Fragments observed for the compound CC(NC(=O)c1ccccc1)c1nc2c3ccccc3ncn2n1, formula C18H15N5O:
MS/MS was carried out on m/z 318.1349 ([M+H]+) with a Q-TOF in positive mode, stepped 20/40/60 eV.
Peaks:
strong (>30%): 318.1356 197.0828 105.0341 77.0395
weak (<5%): 144.0565 129.0452 122.0608 117.0454
Ion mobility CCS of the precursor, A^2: 175.3
